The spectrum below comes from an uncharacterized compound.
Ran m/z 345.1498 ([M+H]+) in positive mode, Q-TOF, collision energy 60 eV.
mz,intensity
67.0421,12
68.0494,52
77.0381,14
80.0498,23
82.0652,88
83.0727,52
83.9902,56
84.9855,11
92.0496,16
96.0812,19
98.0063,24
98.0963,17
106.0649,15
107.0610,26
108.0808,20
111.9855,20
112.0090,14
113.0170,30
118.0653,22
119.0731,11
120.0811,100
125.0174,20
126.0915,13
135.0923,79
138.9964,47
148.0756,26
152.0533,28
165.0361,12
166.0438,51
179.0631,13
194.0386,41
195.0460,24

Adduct [M+H]+ -> M = 345.1498 - 1.0073 = 344.1425 Da
Against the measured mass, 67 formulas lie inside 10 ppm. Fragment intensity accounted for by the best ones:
C13H21FN6O2S -1.6 ppm, 100%
C16H20N6OS +1.7 ppm, 100%
C14H25N4O2PS -3.1 ppm, 100%
C15H25ClN4OS -3.6 ppm, 100%
Result: C16H20N6OS (+1.7 ppm, RDBE 10). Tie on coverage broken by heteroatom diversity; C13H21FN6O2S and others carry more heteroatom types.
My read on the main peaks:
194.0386 C8H8N3OS+, loss of C8H13N3
166.0438 C7H8N3S+, loss of C9H13N3O
135.0923 C8H11N2+, loss of C8H10N4OS
120.0811 C8H10N+, loss of C8H11N5OS
107.0610 C6H7N2+, loss of C10H14N4OS
83.0727 C5H9N+, loss of C11H12N5OS
82.0652 C5H8N+, loss of C11H13N5OS
80.0498 C5H6N+, loss of C11H15N5OS
68.0494 C4H6N+, loss of C12H15N5OS
We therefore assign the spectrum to n1cccn1CC1CCCN1Cc1cc(=O)n2nc(CC)sc2n1, a compound of formula C16H20N6OS.
